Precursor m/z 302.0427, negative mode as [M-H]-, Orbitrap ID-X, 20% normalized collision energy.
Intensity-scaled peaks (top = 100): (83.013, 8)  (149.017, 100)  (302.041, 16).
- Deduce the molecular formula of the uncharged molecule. C14H13N3OS2
- Annotation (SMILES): c1cscc1C(=O)NCCn1ccc(-c2ccsc2)n1
